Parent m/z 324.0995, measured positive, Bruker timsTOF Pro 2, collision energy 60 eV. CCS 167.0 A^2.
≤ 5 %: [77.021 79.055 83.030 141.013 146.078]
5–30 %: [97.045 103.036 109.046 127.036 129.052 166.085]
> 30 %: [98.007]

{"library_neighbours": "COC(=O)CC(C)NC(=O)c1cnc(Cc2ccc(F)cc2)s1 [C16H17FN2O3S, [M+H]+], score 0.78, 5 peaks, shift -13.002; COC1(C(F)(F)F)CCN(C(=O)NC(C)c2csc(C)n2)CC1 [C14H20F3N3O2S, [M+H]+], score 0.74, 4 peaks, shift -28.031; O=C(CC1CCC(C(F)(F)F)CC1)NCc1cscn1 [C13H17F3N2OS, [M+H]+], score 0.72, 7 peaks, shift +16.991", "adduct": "[M+H]+", "formula": "C12H16F3N3O2S", "groups": "alcohol, urea, thiazole, trifluoromethyl", "name": "4-hydroxy-N-[(1,3-thiazol-2-yl)methyl]-4-(trifluoromethyl)azepane-1-carboxamide", "smiles": "O=C(NCc1nccs1)N1CCCC(O)(C(F)(F)F)CC1"}
